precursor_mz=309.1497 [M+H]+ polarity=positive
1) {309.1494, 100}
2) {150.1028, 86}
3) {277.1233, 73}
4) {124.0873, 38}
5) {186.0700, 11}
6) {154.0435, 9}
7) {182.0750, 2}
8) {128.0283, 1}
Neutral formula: C13H20N6OS
Identify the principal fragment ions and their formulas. 277.1233 C12H17N6S+, 186.0700 C7H12N3OS+, 154.0435 C6H8N3S+, 150.1028 C8H12N3+, 124.0873 C6H10N3+
Detected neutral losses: CH4O (methanol) to 277.1233
Can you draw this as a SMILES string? COC(C)c1nsc(NC(C)c2nnc3n2CCCC3)n1
Instrument: Bruker timsTOF Pro 2
Collision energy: 20 eV
CCS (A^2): 168.6
